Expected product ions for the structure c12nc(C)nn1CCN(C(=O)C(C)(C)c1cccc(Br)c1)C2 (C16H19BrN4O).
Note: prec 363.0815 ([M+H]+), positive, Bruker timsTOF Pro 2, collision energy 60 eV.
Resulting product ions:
- over 30%: 168.9652, 118.0781, 110.0716, 117.0704
- 5 to 30%: 196.9971, 137.0828, 111.0796, 96.0560
Ion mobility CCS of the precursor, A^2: 169.1
